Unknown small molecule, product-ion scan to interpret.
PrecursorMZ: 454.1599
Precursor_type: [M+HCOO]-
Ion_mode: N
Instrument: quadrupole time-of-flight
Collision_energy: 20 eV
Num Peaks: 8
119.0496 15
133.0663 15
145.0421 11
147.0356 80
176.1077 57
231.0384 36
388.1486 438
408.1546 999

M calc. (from [M+HCOO]-): 454.1599 - 44.9982 = 409.1617 Da
Of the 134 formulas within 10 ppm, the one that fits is C20H22F3N3O3 (+0.9 ppm, RDBE 10).
My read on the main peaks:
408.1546 C20H21F3N3O3-, loss of formic acid from the adduct (CH2O2)
231.0384 C9H6F3N2O2-, loss of C12H17NO3
176.1077 C11H14NO-, loss of C10H9F3N2O4
The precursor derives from 2-methyl-2-phenyl-N-{[2-(2,2,2-trifluoroethoxy)pyridin-3-yl]methyl}morpholine-4-carboxamide (C20H22F3N3O3), SMILES CC1(c2ccccc2)CN(C(=O)NCc2cccnc2OCC(F)(F)F)CCO1.
